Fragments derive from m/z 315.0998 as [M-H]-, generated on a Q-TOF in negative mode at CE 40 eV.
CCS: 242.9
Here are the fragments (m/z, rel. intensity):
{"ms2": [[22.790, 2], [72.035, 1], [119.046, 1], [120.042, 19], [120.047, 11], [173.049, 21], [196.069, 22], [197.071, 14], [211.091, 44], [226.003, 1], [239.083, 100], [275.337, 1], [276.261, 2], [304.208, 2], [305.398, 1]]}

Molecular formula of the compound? C16H16N2O5
Anyone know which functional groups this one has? carboxylic acid, amide, methoxy, pyridine, furan
Identify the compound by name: 5-(3-methoxy-5-methylpyridine-2-carbonyl)-4H,5H,6H,7H-furo[3,2-c]pyridine-4-carboxylic acid
Can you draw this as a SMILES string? COc1cc(C)cnc1C(=O)N1CCc2occc2C1C(=O)O
